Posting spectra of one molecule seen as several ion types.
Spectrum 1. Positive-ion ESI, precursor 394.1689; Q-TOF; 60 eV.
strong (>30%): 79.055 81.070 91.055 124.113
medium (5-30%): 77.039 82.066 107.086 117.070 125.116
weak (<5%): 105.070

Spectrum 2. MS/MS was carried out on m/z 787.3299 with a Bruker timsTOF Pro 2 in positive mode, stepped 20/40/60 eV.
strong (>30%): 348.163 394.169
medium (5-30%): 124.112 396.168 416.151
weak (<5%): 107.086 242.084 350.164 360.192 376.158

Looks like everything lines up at 393.1616 from 394.1689 as [M+H]+, 393.1613 from 787.3299 as [2M+H]+ neutral.
{"formula": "C20H27NO5S", "fragments": "from the [M+H]+ precursor, 124.113 C8H14N+; 107.086 C8H11+; 91.055 C7H7+; 81.070 C6H9+; 79.055 C6H7+", "smiles": "O=C(O)C1CC2CCCCC2N1C(=O)CS(=O)(=O)CCCc1ccccc1", "name": "1-[2-(3-phenylpropanesulfonyl)acetyl]-octahydro-1H-indole-2-carboxylic acid"}
